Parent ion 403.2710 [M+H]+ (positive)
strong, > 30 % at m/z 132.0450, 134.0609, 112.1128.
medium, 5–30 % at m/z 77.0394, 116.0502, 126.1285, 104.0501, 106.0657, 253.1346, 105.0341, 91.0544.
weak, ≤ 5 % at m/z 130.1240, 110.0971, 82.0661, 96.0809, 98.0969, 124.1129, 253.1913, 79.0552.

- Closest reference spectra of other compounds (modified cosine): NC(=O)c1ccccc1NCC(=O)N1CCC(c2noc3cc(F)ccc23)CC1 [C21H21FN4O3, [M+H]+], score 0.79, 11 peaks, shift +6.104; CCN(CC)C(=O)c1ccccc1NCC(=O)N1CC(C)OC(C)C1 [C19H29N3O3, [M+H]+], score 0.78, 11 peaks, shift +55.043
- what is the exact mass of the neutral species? 402.2631
- Elemental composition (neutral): C22H34N4O3
- Molecular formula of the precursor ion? C22H35N4O3+
- Which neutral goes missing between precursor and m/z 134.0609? C14H27N3O2
- Compound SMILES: CC1CN(CCC2CCN(C(=O)CNc3ccccc3C(N)=O)CC2)CC(C)O1
- Instrument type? Bruker timsTOF Pro 2
- Collision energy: 60 eV
- Collision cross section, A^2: 191.8
